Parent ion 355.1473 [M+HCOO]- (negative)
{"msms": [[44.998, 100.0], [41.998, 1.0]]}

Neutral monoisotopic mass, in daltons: 310.1493. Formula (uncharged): C16H20F2N2O2. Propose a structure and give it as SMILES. O=C(NCc1ccc2c(c1)COC2)NC1CCC(F)(F)CC1. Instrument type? Orbitrap ID-X. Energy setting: NCE 60.
